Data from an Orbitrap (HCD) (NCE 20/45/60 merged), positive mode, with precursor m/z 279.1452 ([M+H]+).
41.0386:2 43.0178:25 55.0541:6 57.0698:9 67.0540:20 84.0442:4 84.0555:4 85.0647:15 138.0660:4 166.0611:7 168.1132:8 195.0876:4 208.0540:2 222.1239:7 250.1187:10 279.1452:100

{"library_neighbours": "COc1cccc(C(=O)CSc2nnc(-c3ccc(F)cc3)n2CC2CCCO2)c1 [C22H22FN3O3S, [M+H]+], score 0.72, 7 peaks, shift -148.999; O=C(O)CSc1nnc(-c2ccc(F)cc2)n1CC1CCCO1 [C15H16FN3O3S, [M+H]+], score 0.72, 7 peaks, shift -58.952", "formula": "C13H18N4O3", "fragments": "85.0647 C5H9O+, 67.0540 C5H7+, 43.0178 C2H3O+", "diagnostic_ions": "57.0698 = butyl cation", "groups": "amide; lactam; pyrazole", "smiles": "O=C1CC(C(=O)Nc2cnn(CC3CCCO3)c2)CN1"}
